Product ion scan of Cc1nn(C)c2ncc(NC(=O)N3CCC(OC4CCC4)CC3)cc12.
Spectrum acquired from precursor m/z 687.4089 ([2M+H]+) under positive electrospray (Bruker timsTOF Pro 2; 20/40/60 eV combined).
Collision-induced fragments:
344.2086 | 999; 189.0776 | 475; 138.1290 | 45; 156.1397 | 40; 182.1183 | 37; 84.0811 | 30
Ion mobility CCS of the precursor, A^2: 277.0
